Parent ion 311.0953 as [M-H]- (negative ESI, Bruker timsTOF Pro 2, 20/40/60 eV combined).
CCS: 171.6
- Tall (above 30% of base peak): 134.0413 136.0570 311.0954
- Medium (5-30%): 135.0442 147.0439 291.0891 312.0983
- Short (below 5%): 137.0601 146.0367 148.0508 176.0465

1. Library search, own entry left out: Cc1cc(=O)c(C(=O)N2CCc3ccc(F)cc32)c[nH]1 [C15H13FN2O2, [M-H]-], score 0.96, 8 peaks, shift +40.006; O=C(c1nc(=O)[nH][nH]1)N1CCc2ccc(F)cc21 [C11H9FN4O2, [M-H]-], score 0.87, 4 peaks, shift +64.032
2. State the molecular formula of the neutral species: C16H13FN4O2
3. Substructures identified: amide; benzene ring; pyridine; pyrazole; aryl fluoride
4. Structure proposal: c1nn(C)c2ncc(C(=O)N3CCc4ccc(F)cc43)c(O)c12
5. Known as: 5-(6-fluoro-2,3-dihydro-1H-indole-1-carbonyl)-1-methyl-1H-pyrazolo[3,4-b]pyridin-4-ol
